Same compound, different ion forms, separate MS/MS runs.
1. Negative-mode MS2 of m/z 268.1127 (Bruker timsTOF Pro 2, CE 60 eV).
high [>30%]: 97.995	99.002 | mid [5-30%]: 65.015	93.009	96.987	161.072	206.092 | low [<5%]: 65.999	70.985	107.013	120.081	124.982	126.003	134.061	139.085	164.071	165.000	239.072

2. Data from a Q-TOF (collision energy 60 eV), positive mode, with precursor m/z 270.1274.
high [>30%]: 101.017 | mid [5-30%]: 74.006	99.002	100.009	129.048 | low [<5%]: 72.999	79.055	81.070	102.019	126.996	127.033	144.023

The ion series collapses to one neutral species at 269.1200 from 268.1127 as [M-H]-; 269.1201 from 270.1274 as [M+H]+.
FORMULA: C12H19N3O2S
FRAGMENTS: from the [M-H]- precursor, 239.072 C10H13N3O2S-, 99.002 C3H3N2S-, 97.995 C3H2N2S-, 96.987 C3HN2S-, 65.999 C3NO-
NAME: 2-(ethylamino)-N-[(1R,2R)-2-hydroxycyclohexyl]-1,3-thiazole-5-carboxamide
SMILES: s1c(C(=O)NC2CCCCC2O)cnc1NCC
